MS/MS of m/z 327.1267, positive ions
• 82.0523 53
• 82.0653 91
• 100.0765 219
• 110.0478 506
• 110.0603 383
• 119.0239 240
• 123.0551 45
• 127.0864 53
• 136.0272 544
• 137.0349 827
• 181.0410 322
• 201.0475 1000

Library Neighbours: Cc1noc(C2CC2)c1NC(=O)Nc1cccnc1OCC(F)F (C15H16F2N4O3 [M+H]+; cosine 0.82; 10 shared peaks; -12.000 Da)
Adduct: [M+H]+
Neutral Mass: 326.1190
Formula: C14H16F2N4O3
Fragments: 201.0475 C8H7F2N2O2+; 137.0349 C6H5N2O2+; 136.0272 C6H4N2O2+; 110.0603 C6H8NO+; 110.0478 C5H6N2O+
Groups: urea; pyridine
Name: 1-[2-(2,2-difluoroethoxy)pyridin-3-yl]-3-(5-ethyl-3-methyl-1,2-oxazol-4-yl)urea
Smiles: CCc1onc(C)c1NC(=O)Nc1cccnc1OCC(F)F
Instrument: Bruker timsTOF Pro 2
Collision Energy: 40 eV
Ccs: 171.6
